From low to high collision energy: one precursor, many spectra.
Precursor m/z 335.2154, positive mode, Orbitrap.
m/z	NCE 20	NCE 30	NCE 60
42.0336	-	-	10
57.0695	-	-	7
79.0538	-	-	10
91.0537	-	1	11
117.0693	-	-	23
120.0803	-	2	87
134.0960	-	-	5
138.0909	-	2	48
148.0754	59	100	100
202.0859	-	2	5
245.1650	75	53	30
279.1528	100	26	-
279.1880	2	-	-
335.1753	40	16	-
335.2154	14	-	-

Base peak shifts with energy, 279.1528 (C15H23N2OS+) first, then 148.0754 (C9H10NO+) at the top of the ramp.
Identify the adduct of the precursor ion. [M+H]+
Molecular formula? C19H30N2OS
Inferred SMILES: CN(C)c1cccc(C(=O)N2CCCCC2CSC(C)(C)C)c1
